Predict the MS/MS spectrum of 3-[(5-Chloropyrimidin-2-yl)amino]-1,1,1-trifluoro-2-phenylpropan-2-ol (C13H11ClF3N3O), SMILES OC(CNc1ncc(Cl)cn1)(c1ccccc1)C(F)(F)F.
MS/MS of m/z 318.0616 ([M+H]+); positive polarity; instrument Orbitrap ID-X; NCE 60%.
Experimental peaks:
major (over 30%): 131.000 260.038 [C13H8ClFN3+] 280.045 [C13H9ClF2N3+]
moderate (5 to 30%): 91.054 [C7H7+] 130.016 [C4H5ClN3+] 191.061 240.032 259.030 [C13H7ClFN3+]
